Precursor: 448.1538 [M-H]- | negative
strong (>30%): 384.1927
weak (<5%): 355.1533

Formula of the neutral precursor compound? C21H27N3O6S
Deduce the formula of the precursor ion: C21H26N3O6S-
Which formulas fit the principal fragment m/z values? 384.1927 C21H26N3O4-
What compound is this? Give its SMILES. CCOc1cc(C(=O)Nc2ccc3c(c2)N(C)S(=O)(=O)N3C)cc(OCC)c1OCC
Which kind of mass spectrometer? Orbitrap ID-X
Which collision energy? 20% (normalized)
